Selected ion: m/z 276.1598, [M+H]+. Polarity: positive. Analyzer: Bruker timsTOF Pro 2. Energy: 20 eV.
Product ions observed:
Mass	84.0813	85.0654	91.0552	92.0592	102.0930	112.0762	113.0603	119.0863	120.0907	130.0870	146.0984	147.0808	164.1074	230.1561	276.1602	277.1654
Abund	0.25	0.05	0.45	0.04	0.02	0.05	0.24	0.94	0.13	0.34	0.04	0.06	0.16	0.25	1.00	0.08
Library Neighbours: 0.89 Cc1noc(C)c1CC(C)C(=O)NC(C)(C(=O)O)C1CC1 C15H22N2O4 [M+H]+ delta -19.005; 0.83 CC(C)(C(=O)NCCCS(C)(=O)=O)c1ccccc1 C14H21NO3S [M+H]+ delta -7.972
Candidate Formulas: C9H21N7OS (-1.1 ppm), C16H21NO3 (+1.4 ppm), C13H22FNO4 (-2.8 ppm), C11H22ClN5O (+4.5 ppm), C9H18FN7O2 (+7.0 ppm); 9 CHNOPSFCl formulas within 10 ppm
Formula: C16H21NO3
Fragments: 230.1561 C15H20NO+; 164.1074 C10H14NO+; 147.0808 C10H11O+; 130.0870 C6H12NO2+; 119.0863 C9H11+; 113.0603 C6H9O2+; 91.0552 C7H7+; 84.0813 C5H10N+
Neutral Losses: CH2O2 (formic acid (or H2O + CO)) to 230.1561
Groups: carboxylic acid; amide; benzene ring
Smiles: C(=O)(NC(C)(C(=O)O)C1CC1)C(C)Cc1ccccc1
